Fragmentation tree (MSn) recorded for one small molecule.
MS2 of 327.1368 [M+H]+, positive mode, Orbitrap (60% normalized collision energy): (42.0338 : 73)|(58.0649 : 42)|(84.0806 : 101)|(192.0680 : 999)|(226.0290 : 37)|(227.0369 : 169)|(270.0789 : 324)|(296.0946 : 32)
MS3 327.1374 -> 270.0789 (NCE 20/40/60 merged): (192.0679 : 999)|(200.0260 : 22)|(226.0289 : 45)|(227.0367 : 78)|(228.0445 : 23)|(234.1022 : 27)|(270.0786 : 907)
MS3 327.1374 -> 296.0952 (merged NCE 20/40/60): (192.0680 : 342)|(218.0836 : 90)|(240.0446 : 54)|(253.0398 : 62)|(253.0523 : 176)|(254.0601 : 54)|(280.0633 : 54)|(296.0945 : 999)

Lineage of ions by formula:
C18H20ClN4+ -(C3H7N)-> C15H13ClN3+
C18H20ClN4+ -(CH5N)-> C17H15ClN3+
Formula	C18H19ClN4
Class	Benzodiazepines / Dibenzodiazepines
Smiles	CN1CCN(C2=Nc3cc(Cl)ccc3Nc3ccccc32)CC1
Name	clozapine
